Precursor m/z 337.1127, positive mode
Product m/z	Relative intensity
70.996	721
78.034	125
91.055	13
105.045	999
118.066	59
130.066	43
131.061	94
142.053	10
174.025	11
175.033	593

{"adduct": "[M+H]+", "formula": "C18H16N4OS", "rdbe": "13", "smiles": "NC(=O)C1Cc2ccccc2N1Cc1csc(-c2ccccn2)n1", "instrument": "Bruker timsTOF Pro 2", "collision_energy": "60 eV"}
